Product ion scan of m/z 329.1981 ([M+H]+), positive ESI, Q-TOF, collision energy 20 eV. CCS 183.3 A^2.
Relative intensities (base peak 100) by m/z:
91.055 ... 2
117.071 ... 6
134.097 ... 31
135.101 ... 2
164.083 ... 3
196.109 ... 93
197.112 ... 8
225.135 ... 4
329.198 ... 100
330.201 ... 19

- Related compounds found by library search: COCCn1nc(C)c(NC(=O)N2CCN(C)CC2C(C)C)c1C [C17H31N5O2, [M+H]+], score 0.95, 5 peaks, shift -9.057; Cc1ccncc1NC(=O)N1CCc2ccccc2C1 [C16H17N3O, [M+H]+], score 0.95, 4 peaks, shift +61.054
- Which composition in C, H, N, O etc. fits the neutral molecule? C18H24N4O2
- Fragment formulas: 196.109 C9H14N3O2+; 134.097 C9H12N+; 117.071 C9H9+
- Present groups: methoxy, urea, benzene ring, pyrazole
- Output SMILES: COCCn1nc(C)c(NC(=O)NC2CC2c2ccccc2)c1C
